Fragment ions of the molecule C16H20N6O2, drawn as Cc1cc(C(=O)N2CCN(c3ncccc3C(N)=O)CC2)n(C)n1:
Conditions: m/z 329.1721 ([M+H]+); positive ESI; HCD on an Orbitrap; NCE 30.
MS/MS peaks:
123.0553 100
166.0975 68
190.0976 20
172.0870 18
312.1457 13
189.0897 11
149.0710 7
174.0663 7
188.0819 7
173.0711 5
216.0771 3
147.0553 2
164.0819 2
